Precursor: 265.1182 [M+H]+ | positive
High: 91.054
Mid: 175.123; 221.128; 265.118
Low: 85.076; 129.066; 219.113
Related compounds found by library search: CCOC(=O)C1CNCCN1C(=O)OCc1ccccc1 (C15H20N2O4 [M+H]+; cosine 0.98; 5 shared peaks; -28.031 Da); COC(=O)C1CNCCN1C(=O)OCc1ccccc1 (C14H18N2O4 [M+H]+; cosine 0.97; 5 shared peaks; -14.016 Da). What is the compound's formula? C13H16N2O4. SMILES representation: O=C(O)C1CN(C(=O)OCc2ccccc2)CCN1. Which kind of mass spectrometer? Orbitrap ID-X. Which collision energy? NCE 15%.
